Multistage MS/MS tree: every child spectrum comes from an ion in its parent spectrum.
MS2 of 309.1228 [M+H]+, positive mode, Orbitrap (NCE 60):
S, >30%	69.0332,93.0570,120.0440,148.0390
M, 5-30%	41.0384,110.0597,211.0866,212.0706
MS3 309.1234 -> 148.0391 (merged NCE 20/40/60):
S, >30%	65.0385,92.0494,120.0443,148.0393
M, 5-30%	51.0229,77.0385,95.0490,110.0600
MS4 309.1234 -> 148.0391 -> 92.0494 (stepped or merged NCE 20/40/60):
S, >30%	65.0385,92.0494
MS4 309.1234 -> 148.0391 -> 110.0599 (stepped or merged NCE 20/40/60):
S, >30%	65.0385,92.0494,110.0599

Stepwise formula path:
C18H17N2O3+ -(C10H11NO)-> C8H6NO2+ -(C2O2)-> C6H6N+
1. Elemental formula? C18H16N2O3
2. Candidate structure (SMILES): Cc1ccc2c(c1)NC(=O)c1cc(NC(=O)C3CC3)ccc1O2
